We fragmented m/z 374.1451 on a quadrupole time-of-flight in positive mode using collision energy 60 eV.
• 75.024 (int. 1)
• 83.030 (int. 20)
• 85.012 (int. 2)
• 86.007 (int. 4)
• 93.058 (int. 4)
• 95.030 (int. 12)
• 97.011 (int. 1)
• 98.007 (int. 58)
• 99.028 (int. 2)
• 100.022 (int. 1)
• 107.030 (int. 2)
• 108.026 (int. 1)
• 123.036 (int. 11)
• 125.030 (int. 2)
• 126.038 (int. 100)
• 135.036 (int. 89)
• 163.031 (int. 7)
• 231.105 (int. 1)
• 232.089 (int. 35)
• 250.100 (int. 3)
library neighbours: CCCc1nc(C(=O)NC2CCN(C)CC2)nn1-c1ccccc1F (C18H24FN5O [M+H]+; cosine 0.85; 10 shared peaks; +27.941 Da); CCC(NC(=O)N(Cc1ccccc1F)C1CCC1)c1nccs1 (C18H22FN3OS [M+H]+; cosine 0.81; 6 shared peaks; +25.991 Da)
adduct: [M+H]+
formula: C18H20FN5OS
precursor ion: C18H21FN5OS+
fragments: 232.089 C12H11FN3O+, 95.030 C6H4F+
groups: amide, benzene ring, thiazole, aryl fluoride
smiles: CCCc1nc(C(=O)NC(CC)c2nccs2)nn1-c1ccccc1F
